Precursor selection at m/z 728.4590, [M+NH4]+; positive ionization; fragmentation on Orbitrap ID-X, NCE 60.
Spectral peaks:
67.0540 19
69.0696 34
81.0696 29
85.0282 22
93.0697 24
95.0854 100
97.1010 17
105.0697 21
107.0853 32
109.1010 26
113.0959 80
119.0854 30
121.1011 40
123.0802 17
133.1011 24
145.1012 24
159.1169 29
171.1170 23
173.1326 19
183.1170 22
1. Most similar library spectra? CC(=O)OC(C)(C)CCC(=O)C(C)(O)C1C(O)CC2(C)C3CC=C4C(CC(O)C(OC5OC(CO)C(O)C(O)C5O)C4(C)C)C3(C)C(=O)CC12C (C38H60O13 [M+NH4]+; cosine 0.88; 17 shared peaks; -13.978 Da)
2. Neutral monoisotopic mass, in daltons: 710.4241
3. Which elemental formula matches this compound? C38H62O12
4. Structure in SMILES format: CC(=O)OC1CC2(C)C3CC=C4C(CC(OC5OC(CO)C(O)C(O)C5O)C(O)C4(C)C)C3(C)CCC2(C)C1C(C)(O)C(=O)CCC(C)(C)O
